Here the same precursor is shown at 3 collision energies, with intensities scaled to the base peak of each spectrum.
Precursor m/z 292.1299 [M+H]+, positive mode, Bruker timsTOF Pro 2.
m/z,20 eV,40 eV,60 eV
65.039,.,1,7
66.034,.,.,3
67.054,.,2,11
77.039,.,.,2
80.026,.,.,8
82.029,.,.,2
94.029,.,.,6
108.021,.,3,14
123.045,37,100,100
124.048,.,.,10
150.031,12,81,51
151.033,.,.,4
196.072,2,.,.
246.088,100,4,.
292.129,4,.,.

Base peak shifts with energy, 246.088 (C12H12N3O3+) first, then 123.045 (C7H7O2+) at the top of the ramp.
1. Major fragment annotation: 246.088 C12H12N3O3+, 150.031 C6H4N3O2+, 123.045 C7H7O2+, 108.021 C4H2N3O+, 67.054 C5H7+
2. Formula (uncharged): C14H17N3O4
3. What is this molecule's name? ethyl 3-(5-ethylfuran-2-amido)-1-methyl-1H-pyrazole-4-carboxylate
4. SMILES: CCOC(=O)c1cn(C)nc1NC(=O)c1ccc(CC)o1
